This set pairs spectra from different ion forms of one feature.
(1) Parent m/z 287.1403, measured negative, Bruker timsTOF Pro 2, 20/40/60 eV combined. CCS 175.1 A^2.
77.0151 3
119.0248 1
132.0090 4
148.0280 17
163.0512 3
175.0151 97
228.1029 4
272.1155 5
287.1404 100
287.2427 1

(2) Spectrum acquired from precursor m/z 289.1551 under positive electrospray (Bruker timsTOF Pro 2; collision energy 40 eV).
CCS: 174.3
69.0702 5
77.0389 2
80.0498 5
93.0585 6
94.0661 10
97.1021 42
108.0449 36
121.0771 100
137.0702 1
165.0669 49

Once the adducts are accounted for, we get 288.1476 from 287.1403 as [M-H]-; 288.1478 from 289.1551 as [M+H]+.
What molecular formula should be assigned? C16H20N2O3. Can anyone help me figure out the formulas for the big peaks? from the [M+H]+ precursor, 165.0669 C8H9N2O2+; 121.0771 C7H9N2+; 108.0449 C6H6NO+; 97.1021 C7H13+; 94.0661 C6H8N+. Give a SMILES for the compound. Cn1c(=O)oc2cc(NC(=O)C3CCCCCC3)ccc21.
